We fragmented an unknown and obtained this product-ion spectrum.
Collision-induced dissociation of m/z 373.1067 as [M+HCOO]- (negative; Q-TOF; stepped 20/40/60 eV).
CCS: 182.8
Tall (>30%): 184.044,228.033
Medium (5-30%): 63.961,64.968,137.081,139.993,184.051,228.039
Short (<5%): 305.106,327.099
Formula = C14H20N2O5S
Groups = ester; amide; sulfonamide; benzene ring
Name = [(propan-2-yl)carbamoyl]methyl 4-(dimethylsulfamoyl)benzoate
Smiles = CC(C)NC(=O)COC(=O)c1ccc(S(=O)(=O)N(C)C)cc1
